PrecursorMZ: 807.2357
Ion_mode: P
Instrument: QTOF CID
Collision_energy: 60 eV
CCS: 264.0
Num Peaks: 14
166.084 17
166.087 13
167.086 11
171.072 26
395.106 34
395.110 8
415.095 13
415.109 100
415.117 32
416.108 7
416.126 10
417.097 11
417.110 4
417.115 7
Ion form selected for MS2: [2M+Na]+. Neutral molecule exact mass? 392.1217. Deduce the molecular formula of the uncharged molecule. C16H22F2N2O5S. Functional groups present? ester; methoxy; sulfonamide; benzene ring; piperidine. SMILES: COC(=O)C1CCN(S(=O)(=O)NC(C)c2ccc(OC(F)F)cc2)CC1.
